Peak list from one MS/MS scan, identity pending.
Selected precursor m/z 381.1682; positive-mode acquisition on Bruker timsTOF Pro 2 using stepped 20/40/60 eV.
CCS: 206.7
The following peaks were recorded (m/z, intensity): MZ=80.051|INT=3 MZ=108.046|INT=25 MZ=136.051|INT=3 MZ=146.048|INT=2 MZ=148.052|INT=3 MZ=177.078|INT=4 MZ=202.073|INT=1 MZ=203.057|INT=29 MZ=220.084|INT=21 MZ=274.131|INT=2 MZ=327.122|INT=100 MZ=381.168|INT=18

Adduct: [M+H]+
Formula: C19H20N6O3
Smiles: c1nn(-c2ccc(=O)[nH]n2)c(C)c1C(=O)NCc1ccc(OCC2CC2)nc1
